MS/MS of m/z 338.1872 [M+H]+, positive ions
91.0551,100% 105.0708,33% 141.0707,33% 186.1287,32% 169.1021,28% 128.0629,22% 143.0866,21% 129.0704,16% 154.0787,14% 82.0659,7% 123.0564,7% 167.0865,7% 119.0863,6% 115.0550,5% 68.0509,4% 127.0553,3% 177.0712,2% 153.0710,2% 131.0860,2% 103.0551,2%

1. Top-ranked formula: C20H23N3O2
2. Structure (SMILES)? c1ccccc1C1=CC2CCC(C1)N2C(=O)Nc1c(C)noc1CC
3. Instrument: Bruker timsTOF Pro 2
4. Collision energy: 40 eV
5. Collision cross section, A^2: 185.3
